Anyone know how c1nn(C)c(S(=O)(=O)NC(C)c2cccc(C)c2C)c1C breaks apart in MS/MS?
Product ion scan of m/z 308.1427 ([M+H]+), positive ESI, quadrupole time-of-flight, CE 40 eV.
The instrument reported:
strong (>30%): 97.077 [C5H9N2+] 176.050
medium (5-30%): 95.061 [C5H7N2+] 96.069 [C5H8N2+] 133.102 [C10H13+]
weak (<5%): 105.071 [C8H9+] 131.087 [C10H11+] 159.023
Ion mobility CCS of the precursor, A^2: 166.0
